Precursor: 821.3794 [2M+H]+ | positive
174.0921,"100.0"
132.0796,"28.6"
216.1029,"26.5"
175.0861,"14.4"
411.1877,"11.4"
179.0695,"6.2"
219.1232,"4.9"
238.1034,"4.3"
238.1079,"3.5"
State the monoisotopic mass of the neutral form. 410.1842. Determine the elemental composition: C23H26N2O5. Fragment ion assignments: 216.1029 C13H14NO2+; 174.0921 C11H12NO+; 132.0796 C9H10N+. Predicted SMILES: CC(=O)N1CCc2ccccc2C1CC(=O)NCCc1ccc(OCC(=O)O)cc1. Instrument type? Bruker timsTOF Pro 2. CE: 60 eV. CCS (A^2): 267.0.
